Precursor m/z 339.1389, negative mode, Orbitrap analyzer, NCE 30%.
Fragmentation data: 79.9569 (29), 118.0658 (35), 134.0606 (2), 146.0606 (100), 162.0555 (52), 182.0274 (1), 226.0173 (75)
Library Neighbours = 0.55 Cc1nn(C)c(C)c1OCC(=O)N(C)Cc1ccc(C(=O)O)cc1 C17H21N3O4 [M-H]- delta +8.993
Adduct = [M-H]-
Neutral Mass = 340.1457
Formula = C16H24N2O4S
Smiles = CN(C1CCCCC1)S(=O)(=O)Nc1cccc(CCC(=O)O)c1
